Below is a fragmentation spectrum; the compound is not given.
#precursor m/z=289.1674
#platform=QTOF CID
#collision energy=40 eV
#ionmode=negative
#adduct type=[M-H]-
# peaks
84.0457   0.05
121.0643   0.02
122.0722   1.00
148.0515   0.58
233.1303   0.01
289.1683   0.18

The [M-H]- assignment implies a neutral mass of 289.1674 + 1.0073 = 290.1747 Da.
Taking C15H22N4O2 from the 11 candidates at 10 ppm (+1.4 ppm error, RDBE 7).
Here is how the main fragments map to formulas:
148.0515 C7H6N3O-, loss of C8H15NO
122.0722 C6H8N3-, loss of C9H13NO2
84.0457 C4H6NO-, loss of C11H15N3O
Parts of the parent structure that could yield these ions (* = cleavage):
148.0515 *C(=O)Nc1cc(C2CC2)n[nH]1
122.0722 *Nc1cc(C2CC2)n[nH]1
84.0457 *N1CCCC1=O
Pretty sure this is CC(C)C(C(=O)Nc1cc(C2CC2)n[nH]1)N1CCCC1=O - formula checks out as C15H22N4O2.
